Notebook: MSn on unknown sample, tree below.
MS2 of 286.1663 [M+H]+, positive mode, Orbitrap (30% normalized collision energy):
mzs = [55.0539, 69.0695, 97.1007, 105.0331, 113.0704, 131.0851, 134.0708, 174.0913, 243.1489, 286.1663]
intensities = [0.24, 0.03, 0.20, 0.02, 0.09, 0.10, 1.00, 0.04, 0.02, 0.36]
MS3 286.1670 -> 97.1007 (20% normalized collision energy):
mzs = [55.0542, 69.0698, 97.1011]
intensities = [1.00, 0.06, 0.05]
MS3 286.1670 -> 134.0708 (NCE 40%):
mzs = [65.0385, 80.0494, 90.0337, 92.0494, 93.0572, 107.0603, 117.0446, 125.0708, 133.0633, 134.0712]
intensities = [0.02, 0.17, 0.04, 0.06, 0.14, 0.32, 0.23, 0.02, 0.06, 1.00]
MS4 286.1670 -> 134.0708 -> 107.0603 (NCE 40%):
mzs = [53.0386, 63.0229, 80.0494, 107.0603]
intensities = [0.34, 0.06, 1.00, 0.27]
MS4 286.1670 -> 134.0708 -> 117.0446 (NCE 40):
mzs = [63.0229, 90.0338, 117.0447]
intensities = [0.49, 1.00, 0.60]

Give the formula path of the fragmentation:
C15H20N5O+ -(C8H7N5O)-> C7H13+
What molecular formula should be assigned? C15H19N5O
Candidate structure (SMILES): O=C(CC1CCCCC1)Nc1cccc(-n2cnnn2)c1
Substance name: 2-CYCLOHEXYL-N-[3-(1H-1,2,3,4-TETRAAZOL-1-YL)PHENYL]ACETAMIDE
